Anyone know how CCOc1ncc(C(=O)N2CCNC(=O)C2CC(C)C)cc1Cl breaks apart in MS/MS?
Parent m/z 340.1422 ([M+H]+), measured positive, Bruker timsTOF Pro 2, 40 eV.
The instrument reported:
127.990 4
155.985 56
184.016 7
199.027 100
227.059 15
Collision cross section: 183.2
